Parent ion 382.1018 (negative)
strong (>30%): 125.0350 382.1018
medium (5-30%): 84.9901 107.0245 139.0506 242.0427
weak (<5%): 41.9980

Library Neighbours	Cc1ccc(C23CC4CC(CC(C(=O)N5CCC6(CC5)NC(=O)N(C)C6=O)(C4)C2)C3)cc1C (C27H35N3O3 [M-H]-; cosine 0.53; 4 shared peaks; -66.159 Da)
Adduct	[M-H]-
Neutral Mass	383.1093
Formula	C17H16F3N3O4
Fragments	139.0506 C6H7N2O2-; 125.0350 C5H5N2O2-; 84.9901 CF3O-
Diagnostic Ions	41.9980 = cyanate
Smiles	COC(=O)c1cnn(CC(=O)NC2(c3ccc(OC(F)(F)F)cc3)CC2)c1
Instrument	Orbitrap ID-X
Collision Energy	NCE 20%
